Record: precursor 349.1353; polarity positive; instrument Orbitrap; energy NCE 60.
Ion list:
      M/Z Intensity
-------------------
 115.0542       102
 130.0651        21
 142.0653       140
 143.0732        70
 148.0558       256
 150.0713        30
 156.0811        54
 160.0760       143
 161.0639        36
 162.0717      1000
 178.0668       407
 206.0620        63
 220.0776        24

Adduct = [M+H]+
Neutral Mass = 348.1274
Precursor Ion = C21H18FN2O2+
Formula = C21H17FN2O2
Class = Indolyl carboxylic acids and derivatives
Smiles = Cc1c(Cc2ccc3ccccc3n2)c2cc(F)ccc2n1CC(=O)O
